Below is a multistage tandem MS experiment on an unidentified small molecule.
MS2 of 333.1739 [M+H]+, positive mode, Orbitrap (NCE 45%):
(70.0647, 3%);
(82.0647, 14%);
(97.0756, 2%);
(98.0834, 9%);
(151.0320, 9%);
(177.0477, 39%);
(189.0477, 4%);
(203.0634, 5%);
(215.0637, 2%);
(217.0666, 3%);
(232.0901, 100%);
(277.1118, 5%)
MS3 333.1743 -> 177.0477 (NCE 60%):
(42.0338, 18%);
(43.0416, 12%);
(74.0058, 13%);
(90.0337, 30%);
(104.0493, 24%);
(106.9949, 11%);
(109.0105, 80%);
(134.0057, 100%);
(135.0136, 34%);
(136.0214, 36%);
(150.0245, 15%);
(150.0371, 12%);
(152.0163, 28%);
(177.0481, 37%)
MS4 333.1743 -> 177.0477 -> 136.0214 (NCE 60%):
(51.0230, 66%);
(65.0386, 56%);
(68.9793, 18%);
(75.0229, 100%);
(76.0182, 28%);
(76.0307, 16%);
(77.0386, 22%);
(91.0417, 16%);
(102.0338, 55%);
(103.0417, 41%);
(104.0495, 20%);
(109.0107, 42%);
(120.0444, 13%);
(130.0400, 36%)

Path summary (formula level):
C17H25N4OS+ -(C8H16N2O)-> C9H9N2S+ -(C2H3N)-> C7H6NS+
Formula: C17H24N4OS
Smiles: CC(C)(C)NC(=O)CN1CCN(c2nsc3ccccc23)CC1
Name: 2-[4-(1,2-benzothiazol-3-yl)piperazin-1-yl]-N-tert-butylacetamide
